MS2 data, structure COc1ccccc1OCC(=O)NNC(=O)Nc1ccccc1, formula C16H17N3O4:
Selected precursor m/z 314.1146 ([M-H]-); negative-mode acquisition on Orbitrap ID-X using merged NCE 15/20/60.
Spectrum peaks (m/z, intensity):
(314.1134, 0.17) C16H16N3O4-|(195.0766, 0.67) C9H11N2O3-|(180.0533, 0.09) C8H8N2O3-|(163.0505, 0.04) C8H7N2O2-|(123.0445, 0.64) C7H7O2-|(108.0210, 1.00)|(107.0369, 0.03)|(92.0500, 0.06) C6H6N-
